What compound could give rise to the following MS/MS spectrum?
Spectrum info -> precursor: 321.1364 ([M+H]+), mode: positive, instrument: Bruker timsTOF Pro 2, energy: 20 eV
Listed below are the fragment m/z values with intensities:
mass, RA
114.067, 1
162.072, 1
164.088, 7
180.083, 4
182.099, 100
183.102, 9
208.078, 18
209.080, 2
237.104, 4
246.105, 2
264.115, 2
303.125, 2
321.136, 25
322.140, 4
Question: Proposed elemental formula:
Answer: C15H17FN4O3
Question: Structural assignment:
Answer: Cc1nonc1CNC(=O)N1CCOC(c2ccccc2F)C1
